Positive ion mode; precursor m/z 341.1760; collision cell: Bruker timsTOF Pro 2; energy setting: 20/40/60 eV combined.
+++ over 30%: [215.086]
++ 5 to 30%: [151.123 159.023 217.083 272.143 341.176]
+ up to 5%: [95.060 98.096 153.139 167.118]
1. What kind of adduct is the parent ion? [M+H]+
2. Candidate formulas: C14H24N6O2S (+1.7 ppm), C12H26FN4O4P (+3.4 ppm), C11H22F2N6O4 (+4.9 ppm), C10H24N6O7 (-5.7 ppm); 45 CHNOPSFCl formulas within 10 ppm
3. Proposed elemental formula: C14H24N6O2S
4. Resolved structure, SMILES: Cc1nn(CC(C)C)c(C)c1S(=O)(=O)NC(C)Cn1cncn1
